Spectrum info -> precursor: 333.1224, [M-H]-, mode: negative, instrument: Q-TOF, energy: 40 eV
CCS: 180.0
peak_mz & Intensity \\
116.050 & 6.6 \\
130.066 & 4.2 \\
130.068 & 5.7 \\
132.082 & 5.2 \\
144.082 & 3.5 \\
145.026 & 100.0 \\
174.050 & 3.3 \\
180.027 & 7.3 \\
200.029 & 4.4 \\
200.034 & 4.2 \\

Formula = C18H17F3N2O
Smiles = O=C(NCc1cccc(C(F)(F)F)c1)N1CCc2ccccc2C1
